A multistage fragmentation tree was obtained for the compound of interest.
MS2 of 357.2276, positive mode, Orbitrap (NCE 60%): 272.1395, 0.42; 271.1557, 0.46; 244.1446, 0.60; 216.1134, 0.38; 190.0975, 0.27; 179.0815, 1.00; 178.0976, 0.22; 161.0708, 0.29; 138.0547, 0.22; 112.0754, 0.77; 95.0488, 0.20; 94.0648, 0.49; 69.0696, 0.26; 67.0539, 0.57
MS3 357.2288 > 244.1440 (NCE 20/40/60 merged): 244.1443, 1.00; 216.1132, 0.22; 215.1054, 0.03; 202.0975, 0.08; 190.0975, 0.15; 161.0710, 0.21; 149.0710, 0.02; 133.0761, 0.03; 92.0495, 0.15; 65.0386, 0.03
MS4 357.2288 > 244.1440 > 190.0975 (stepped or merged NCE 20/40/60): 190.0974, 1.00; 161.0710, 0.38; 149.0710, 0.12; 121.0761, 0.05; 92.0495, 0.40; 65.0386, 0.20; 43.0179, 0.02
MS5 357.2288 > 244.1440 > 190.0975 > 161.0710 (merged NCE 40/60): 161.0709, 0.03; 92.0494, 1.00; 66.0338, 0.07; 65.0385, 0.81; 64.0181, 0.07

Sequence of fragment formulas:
C20H29N4O2+ -(C6H11NO)-> C14H18N3O+ -(C4H6)-> C10H12N3O+ -(CH3N)-> C9H9N2O+
Anyone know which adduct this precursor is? [M+H]+
What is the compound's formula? C20H28N4O2
Is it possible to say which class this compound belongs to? Furo2,3-dpyrimidines
Compound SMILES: Cc1nc(N2CCCC(C(=O)NC3CCCC3)C2)c2c(C)c(C)oc2n1
Best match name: N-CYCLOPENTYL-1-{2,5,6-TRIMETHYLFURO[2,3-D]PYRIMIDIN-4-YL}PIPERIDINE-3-CARBOXAMIDE
